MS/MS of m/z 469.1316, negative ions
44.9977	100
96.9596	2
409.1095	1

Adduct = [M+HCOO]-
Candidate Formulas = C19H25ClN4O3S (-0.5 ppm), C17H26F6OS2 (+1.1 ppm), C15H28Cl2F2N2O5 (-2.2 ppm), C21H26Cl2N2O3 (+3.2 ppm), C17H30ClN2O4PS (-4.4 ppm); 115 CHNOPSFCl formulas within 5 ppm
Formula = C19H25ClN4O3S
Precursor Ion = C20H26ClN4O5S-
Smiles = COc1ccc(S(=O)(=O)N2CCCC(c3nnc4n3CCCCC4)C2)cc1Cl
Instrument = Orbitrap ID-X
Collision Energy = NCE 20
